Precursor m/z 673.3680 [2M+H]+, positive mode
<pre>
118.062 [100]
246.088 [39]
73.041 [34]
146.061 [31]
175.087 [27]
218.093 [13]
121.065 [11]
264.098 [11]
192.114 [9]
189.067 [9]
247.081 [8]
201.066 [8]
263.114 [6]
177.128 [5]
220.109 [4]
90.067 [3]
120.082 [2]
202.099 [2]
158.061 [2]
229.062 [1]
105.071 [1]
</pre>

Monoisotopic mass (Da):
336.1798
Give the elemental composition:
C16H24N4O4
Major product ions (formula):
264.098 C12H14N3O4+, 246.088 C12H12N3O3+, 218.093 C11H12N3O2+, 192.114 C10H14N3O+, 146.061 C9H8NO+, 121.065 C8H9O+, 118.062 C3H8N3O2+, 73.041 C2H5N2O+
Structure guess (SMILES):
CC(C)(C)OCc1cccc(CNC(=O)NC(C(N)=O)C(N)=O)c1
Compound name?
2-{[({3-[(tert-butoxy)methyl]phenyl}methyl)carbamoyl]amino}propanediamide
MS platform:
Bruker timsTOF Pro 2
Energy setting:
60 eV
Collision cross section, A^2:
241.3
